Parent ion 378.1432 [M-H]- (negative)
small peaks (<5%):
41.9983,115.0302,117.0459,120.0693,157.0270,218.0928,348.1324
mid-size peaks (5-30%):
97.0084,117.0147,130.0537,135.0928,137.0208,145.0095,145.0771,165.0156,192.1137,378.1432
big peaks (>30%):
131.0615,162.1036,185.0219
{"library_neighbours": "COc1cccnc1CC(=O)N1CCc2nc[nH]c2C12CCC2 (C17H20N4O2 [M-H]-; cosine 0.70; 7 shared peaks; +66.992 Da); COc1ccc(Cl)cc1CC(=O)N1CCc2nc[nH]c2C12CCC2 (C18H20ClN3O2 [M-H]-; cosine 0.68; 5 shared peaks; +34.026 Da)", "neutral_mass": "379.1508", "candidate_formulas": "C19H20F3N3O2 (-0.8 ppm), C11H24F3N5O4S (+1.0 ppm), C16H22ClN7O2 (-4.9 ppm); 48 CHNOPSFCl formulas within 5 ppm", "formula": "C19H20F3N3O2", "precursor_ion": "C19H19F3N3O2-", "rdbe": "10", "smiles": "O=C(Cc1ccc(C(F)(F)F)cc1)N1CCc2[nH]cnc2C12CCOCC2", "instrument": "Orbitrap ID-X, MSn scans merged into one pseudo-MS2", "collision_energy": "NCE 20/30/40/60 merged"}
